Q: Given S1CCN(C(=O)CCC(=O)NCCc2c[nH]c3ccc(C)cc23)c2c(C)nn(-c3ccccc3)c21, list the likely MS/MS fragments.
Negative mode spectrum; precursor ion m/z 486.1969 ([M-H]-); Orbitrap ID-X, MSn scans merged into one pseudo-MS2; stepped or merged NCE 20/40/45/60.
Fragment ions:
  57.976 | 999
  230.076 | 982 <C12H12N3S->
  98.025 | 914 <C4H4NO2->
  41.998 | 376 <CNO->
  204.060 | 232 <C10H10N3S->
  255.113 | 190 <C15H15N2O2->
  486.196 | 146 <C27H28N5O2S->
  147.015 | 91
  188.041 | 61 <C10H8N2S->
  109.012 | 56
  112.010 | 52 <C4H4N2S->
  131.061 | 51
  154.044 | 49 <C6H8N3S->
  143.061 | 42 <C9H7N2->
  56.980 | 42 <C2HS->
  148.023 | 37
